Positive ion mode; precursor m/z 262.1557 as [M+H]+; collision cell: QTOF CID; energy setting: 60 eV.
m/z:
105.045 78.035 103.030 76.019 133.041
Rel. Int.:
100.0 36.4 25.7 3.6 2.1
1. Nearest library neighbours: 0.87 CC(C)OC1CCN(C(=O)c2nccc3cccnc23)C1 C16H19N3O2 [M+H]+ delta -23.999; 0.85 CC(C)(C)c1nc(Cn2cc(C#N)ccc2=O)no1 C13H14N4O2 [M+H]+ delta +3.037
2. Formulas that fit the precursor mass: C7H19N9S (0.0 ppm), C11H20FN3O3 (-1.7 ppm), C14H19N3O2 (+2.7 ppm), C9H19F4N3O (+7.7 ppm), C7H16FN9O (+8.6 ppm); 8 CHNOPSFCl formulas within 10 ppm
3. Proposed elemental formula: C14H19N3O2
4. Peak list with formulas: 105.045 C6H5N2+; 103.030 C6H3N2+; 78.035 C5H4N+; 76.019 C5H2N+
5. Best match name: 2-(5-cyano-2-oxo-1,2-dihydropyridin-1-yl)-N,N-bis(propan-2-yl)acetamide
6. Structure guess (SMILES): CC(C)N(C(=O)Cn1cc(C#N)ccc1=O)C(C)C
